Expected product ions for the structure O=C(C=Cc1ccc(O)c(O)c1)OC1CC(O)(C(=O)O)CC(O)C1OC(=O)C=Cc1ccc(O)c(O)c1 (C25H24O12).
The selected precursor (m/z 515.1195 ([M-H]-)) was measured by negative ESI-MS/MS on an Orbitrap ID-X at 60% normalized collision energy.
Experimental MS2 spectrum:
135.0451=100 C8H7O2-,
173.0454=86 C7H9O5-,
179.0349=57 C9H7O4-,
191.0559=55 C7H11O6-,
93.0344=31 C6H5O-,
137.0244=11 C7H5O3-,
111.0450=9 C6H7O2-,
161.0242=8 C9H5O3-,
155.0346=6 C7H7O4-
